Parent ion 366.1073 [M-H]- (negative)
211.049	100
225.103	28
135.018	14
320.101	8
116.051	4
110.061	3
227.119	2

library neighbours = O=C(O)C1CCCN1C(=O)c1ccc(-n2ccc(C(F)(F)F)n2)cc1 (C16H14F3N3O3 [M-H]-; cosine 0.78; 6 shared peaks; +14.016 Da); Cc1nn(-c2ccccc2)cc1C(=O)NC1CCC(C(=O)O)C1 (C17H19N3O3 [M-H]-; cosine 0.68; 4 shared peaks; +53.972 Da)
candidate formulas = C17H16F3N3O3 (+0.5 ppm), C12H22F4NO5P (-7.1 ppm), C12H23ClN5O4P (-8.3 ppm); 105 CHNOPSFCl formulas within 10 ppm
formula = C17H16F3N3O3
smiles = O=C(O)C1CCCCN1C(=O)c1ccc(-n2ccc(C(F)(F)F)n2)cc1
instrument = Bruker timsTOF Pro 2
collision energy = 40 eV
ccs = 190.2
